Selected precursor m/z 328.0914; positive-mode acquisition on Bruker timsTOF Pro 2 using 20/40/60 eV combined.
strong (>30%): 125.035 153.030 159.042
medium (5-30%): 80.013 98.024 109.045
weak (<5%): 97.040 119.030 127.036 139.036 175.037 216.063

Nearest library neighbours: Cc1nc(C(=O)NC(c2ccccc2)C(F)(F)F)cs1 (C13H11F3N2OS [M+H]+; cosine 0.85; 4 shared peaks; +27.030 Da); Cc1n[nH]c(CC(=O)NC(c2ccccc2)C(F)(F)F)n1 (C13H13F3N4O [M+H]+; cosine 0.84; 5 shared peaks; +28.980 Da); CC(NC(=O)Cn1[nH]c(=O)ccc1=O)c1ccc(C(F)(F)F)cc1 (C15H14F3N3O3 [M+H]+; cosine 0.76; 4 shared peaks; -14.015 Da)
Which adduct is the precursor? [M+H]+
Neutral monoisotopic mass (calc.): 327.0831
Which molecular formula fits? C14H12F3N3O3
Connectivity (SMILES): O=C(Cn1[nH]c(=O)ccc1=O)NCc1cccc(C(F)(F)F)c1
